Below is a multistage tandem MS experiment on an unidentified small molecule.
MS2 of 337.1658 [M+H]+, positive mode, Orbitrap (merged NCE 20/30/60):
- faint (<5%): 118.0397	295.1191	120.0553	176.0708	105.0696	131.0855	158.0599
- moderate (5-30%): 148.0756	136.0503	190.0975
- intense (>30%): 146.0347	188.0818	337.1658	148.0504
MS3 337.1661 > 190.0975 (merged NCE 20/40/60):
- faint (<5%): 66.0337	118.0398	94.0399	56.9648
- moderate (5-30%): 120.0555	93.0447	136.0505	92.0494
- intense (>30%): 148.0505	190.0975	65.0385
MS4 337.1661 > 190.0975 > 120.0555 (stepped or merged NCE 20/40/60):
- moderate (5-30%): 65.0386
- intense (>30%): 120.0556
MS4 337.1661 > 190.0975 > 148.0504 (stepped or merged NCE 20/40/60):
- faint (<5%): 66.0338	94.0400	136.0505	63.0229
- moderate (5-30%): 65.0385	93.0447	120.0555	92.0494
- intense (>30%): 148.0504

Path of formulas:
C19H21N4O2+ -(C9H9NO)-> C10H12N3O+ -(C4H6O)-> C6H6N3+
C19H21N4O2+ -(C9H9NO)-> C10H12N3O+ -(C3H6)-> C7H6N3O+
Q: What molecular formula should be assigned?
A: C19H20N4O2
Q: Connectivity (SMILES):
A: CC(C)n1ncc2cc(C(=O)N3CCc4ccc(O)cc4C3)cnc21
